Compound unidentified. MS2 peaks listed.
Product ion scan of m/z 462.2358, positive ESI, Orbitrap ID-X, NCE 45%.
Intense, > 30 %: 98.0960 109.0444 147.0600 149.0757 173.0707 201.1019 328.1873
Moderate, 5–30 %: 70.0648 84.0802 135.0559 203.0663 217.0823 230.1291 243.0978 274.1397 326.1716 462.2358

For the [M+H]+ case the neutral comes to 462.2358 - 1.0073 = 461.2285 Da.
Accurate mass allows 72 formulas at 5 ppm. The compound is C28H29F2N3O (+1.4 ppm, 15 rings plus double bonds).
Explained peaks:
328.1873 C21H24F2N+, loss of C7H6N2O
326.1716 C21H22F2N+, loss of C7H8N2O
201.1019 C12H13N2O+, loss of C16H17F2N
173.0707 C10H9N2O+, loss of C18H21F2N
149.0757 C10H10F+, loss of C18H20FN3O
147.0600 C10H8F+, loss of C18H22FN3O
109.0444 C7H6F+, loss of C21H24FN3O; fluorobenzyl
98.0960 C6H12N+, loss of C22H18F2N2O
84.0802 C5H10N+, loss of C23H20F2N2O; tetrahydropyridinium (piperidine type)
Chemical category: Benzenoids > Benzene and substituted derivatives > Diphenylmethanes
Hit: pimozide, C28H29F2N3O, c12ccccc1n(C1CCN(CCCC(c3ccc(F)cc3)c3ccc(F)cc3)CC1)c(=O)[nH]2
